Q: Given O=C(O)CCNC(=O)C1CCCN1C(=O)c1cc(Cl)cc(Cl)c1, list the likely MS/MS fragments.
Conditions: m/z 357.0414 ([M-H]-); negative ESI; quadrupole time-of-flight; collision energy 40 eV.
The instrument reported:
- S above 30% of base peak: 242.015; 206.038; 144.961; 139.051
- M 5-30%: 238.978; 224.976; 187.968; 185.037; 178.007; 111.019; 96.044; 88.039
- W below 5%: 285.023; 267.010; 249.044; 170.060
Ion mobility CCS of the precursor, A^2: 182.4
